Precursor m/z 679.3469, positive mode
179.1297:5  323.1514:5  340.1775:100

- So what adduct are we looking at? [2M+H]+
- Candidate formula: C18H21N5O2
- Putative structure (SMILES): NC(=O)c1ccc(CC(=O)NCc2nnc(C3CC3)n2C2CC2)cc1
- Instrument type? Bruker timsTOF Pro 2
- Energy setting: 40 eV
- CCS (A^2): 243.5
